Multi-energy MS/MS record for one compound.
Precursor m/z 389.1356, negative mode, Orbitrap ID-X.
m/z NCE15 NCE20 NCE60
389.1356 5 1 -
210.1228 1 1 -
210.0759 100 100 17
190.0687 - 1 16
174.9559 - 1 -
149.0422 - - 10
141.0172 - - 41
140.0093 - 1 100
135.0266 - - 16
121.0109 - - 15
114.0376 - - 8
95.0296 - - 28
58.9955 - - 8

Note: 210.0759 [C11H13FNS-] is the top peak at low CE, replaced by 140.0093 [C7H5FS-] once the energy is high.
Ion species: [M-H]-
Fragment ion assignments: 210.0759 C11H13FNS-; 190.0687 C11H12NS-; 149.0422 C9H9S-; 141.0172 C7H6FS-; 140.0093 C7H5FS-; 135.0266 C8H7S-; 121.0109 C7H5S-; 95.0296 C6H4F-
So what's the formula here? C20H23FN2O3S
Deduced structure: COc1ccc(NC(=O)N2CCSC(c3ccccc3F)CC2)cc1OC
